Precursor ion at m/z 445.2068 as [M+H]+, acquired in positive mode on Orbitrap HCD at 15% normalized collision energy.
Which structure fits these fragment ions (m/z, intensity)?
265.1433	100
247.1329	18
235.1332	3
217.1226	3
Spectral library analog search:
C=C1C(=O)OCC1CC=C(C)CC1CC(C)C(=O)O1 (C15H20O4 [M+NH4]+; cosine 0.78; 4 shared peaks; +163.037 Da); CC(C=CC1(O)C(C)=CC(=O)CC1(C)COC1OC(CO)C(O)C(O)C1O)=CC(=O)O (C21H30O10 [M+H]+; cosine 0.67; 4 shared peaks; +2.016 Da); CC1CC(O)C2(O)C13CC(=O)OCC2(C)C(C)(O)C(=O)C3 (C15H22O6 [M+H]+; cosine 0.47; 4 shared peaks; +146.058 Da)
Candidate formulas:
C21H32O10 (-0.1 ppm), C14H31F2N8O2PS (-0.3 ppm), C18H29F5N4OS (+2.9 ppm), C18H24N10O4 (+3.0 ppm); 79 CHNOPSFCl formulas within 5 ppm
Suggest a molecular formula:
C21H32O10
Assign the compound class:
Prenol lipids / Sesquiterpenoids
Natural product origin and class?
Terpenoids / Apocarotenoids
Propose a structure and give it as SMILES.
CC(C=CC1(O)C2(C)COC1(C)CC(OC1OC(CO)C(O)C(O)C1O)C2)=CC(=O)O
Occurs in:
Juniperus phoenicea
